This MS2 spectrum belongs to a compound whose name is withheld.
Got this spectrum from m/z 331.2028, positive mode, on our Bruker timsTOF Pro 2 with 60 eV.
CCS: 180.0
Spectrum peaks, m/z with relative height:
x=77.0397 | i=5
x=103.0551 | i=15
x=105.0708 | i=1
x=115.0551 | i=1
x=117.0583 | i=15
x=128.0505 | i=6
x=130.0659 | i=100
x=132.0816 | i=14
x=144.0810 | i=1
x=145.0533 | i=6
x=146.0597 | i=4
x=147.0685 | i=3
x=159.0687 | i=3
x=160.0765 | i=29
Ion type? [M+H]+
Which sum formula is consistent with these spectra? C19H26N2O3
Any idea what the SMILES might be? N(C(=O)Cc1c[nH]c2cccc(OC)c12)(C(C)C)C1CCOCC1
Can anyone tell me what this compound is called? 2-(4-methoxy-1H-indol-3-yl)-N-(oxan-4-yl)-N-(propan-2-yl)acetamide
